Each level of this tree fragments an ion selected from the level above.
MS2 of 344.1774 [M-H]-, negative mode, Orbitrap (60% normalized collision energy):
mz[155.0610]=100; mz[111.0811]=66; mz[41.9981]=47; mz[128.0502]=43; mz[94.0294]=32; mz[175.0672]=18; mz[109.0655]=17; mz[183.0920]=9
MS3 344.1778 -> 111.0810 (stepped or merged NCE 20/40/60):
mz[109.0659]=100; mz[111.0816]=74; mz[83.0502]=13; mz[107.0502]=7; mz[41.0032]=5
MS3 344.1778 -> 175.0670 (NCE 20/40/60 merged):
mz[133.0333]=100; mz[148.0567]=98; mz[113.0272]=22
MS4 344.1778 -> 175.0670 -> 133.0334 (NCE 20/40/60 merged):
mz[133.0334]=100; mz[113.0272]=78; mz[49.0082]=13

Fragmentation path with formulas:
C19H23FN3O2- -(C12H12FN3O)-> C7H11O-
C19H23FN3O2- -(C9H15NO2)-> C10H8FN2- -(C2H4N)-> C8H4FN-
1. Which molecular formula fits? C19H24FN3O2
2. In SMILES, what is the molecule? Cn1cc(-c2ccc(F)c(C(=O)NCC3(C)CCCCC3O)c2)cn1
3. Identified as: 2-fluoro-N-[(2-hydroxy-1-methylcyclohexyl)methyl]-5-(1-methyl-1H-pyrazol-4-yl)benzamide
